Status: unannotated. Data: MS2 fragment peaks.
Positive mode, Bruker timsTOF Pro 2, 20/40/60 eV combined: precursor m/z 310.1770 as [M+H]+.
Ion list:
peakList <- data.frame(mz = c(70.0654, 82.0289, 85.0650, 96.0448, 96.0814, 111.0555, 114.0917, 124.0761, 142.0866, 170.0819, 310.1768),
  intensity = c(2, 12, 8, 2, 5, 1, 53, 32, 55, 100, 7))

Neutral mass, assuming [M+H]+: 310.1770 - 1.0073 = 309.1697 Da.
Within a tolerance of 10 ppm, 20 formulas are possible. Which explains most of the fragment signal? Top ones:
C15H23N3O4 +2.8 ppm, 100%
C13H25F2N3OS +3.5 ppm, 80%
C9H24N7O3P +6.1 ppm, 100%
Rather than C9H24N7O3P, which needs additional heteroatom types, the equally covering C15H23N3O4 is selected (+2.8 ppm, RDBE 6).
Peak-by-peak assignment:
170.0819 C8H12NO3+, loss of C7H12N2O
142.0866 C7H12NO2+, loss of C8H12N2O2
124.0761 C7H10NO+, loss of C8H14N2O3
114.0917 C6H12NO+, loss of C9H12N2O3
96.0814 C6H10N+, loss of C9H14N2O4
85.0650 C5H9O+, loss of C10H15N3O3
82.0289 C4H4NO+, loss of C11H20N2O3
The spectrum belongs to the C15H23N3O4 compound CCCc1ncc(CNC(=O)CN2CCCCC(O)C2=O)o1.
This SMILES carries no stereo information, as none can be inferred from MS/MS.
